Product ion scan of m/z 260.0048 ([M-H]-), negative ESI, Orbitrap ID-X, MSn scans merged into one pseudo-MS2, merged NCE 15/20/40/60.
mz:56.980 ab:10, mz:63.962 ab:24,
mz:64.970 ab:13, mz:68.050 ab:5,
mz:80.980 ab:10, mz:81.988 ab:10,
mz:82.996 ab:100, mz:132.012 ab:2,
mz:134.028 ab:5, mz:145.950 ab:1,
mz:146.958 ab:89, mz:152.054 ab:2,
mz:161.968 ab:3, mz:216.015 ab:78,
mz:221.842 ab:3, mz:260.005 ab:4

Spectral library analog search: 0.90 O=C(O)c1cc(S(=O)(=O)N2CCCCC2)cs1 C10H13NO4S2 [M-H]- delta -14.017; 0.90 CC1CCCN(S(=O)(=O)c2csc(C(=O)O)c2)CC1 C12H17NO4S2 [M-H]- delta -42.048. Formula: C9H11NO4S2. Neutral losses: CO2 (carbon dioxide) to 216.015. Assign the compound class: Thiophene carboxylic acids and derivatives. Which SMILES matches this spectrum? C1CCN(S(=O)(=O)c2csc(C(=O)O)c2)C1. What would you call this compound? 4-(Pyrrolidin-1-ylsulfonyl)thiophene-2-carboxylic acid.
